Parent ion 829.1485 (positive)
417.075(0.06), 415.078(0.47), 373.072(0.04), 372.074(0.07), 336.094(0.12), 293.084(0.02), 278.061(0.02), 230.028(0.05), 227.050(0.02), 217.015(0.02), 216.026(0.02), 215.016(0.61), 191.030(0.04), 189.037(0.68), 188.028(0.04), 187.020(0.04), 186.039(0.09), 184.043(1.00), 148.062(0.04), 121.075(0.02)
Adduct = [2M+H]+
Formula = C20H18N2O4S2
Fragments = 415.078 C20H19N2O4S2+; 230.028 C12H8NO2S+; 215.016 C12H7O2S+; 189.037 C11H9OS+; 184.043 C8H10NO2S+
Smiles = CS(=O)(=O)Nc1cccc(CNC(=O)c2cc3c(s2)-c2ccccc2OC3)c1
Name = N-[(3-methanesulfonamidophenyl)methyl]-4H-thieno[3,2-c]chromene-2-carboxamide
Instrument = Bruker timsTOF Pro 2
Collision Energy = 60 eV
Ccs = 260.6
